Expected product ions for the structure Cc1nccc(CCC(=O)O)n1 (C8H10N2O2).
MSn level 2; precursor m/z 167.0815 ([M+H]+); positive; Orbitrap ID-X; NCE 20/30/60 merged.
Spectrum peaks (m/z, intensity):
strong (>30%): 121.0758 [C7H9N2+]
medium (5-30%): 53.0384 80.0491 149.0709 [C8H9N2O+] 167.0816 [C8H11N2O2+]
weak (<5%): 42.0337 67.0414 69.0444 108.0679 [C6H8N2+]
